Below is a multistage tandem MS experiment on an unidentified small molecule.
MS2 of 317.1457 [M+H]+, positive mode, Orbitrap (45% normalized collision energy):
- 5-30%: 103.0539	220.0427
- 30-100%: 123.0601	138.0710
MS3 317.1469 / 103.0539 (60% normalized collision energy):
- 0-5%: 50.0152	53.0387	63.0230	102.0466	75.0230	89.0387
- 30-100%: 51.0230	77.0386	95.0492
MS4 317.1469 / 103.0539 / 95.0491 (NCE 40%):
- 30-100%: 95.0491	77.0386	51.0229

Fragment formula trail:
C18H19F2N2O+, minus C10H12F2N2O gives C8H7+
1. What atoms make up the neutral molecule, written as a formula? C18H18F2N2O
2. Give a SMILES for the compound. CC(C(=O)Nc1ccc2c(c1F)CCNC2)c1ccccc1F
